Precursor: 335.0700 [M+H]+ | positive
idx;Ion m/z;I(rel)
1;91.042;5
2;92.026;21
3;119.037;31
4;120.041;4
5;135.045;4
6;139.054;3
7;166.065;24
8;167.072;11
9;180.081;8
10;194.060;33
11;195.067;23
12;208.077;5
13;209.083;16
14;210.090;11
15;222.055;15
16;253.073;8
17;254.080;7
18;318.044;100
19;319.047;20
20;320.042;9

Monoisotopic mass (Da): 334.0623
Formula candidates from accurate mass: C23H10O3 (-0.8 ppm), C10H13Cl2FN8 (+0.9 ppm), C15H14N2O5S (+1.1 ppm), C10H9F3N6O4 (-3.0 ppm); 102 CHNOPSFCl formulas within 10 ppm
Top-ranked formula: C15H14N2O5S
Exercise: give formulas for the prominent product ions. 318.044 C15H12NO5S+, 135.045 C8H7O2+, 119.037 C7H5NO+, 92.026 C6H4O+, 91.042 C6H5N+
RDBE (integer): 10
Molecular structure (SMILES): COC(=O)c1ccc(S(=O)(=O)Nc2ccccc2C(N)=O)cc1
Instrument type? Bruker timsTOF Pro 2
Energy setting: 20/40/60 eV combined
Collision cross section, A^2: 174.8
